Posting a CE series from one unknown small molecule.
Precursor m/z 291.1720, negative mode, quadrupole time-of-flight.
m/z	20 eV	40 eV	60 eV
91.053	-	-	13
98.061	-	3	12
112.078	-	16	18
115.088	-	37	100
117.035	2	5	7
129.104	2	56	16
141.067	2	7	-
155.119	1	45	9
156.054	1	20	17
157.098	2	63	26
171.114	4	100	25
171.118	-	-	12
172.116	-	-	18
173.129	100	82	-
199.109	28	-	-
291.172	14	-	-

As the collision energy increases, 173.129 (C8H17N2O2-) gives way to 115.088 (C5H11N2O-) as the dominant ion.
What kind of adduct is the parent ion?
[M-H]-
List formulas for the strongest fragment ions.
199.109 C9H15N2O3-; 173.129 C8H17N2O2-; 171.114 C8H15N2O2-; 157.098 C7H13N2O2-; 156.054 C6H8N2O3-; 155.119 C8H15N2O-; 129.104 C6H13N2O-; 115.088 C5H11N2O-
What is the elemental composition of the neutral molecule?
C16H24N2O3
What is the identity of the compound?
N-[(2S)-2-hydroxypropyl]-2-(2-phenylacetamido)pentanamide
Proposed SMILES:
CCCC(NC(=O)Cc1ccccc1)C(=O)NCC(C)O
